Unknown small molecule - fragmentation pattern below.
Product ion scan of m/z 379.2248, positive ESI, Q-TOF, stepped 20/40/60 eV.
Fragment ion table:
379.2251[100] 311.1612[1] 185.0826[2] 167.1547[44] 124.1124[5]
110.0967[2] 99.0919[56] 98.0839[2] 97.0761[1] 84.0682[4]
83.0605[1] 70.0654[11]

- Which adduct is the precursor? [M+H]+
- Provide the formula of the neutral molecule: C21H26N6O
- Which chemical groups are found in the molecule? amide, tertiary amine, nitrile, benzene ring, piperazine, pyrazole
- Give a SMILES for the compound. N#Cc1cnn(-c2ccccc2)c1NC(=O)CN1CCN(C2CCCC2)CC1
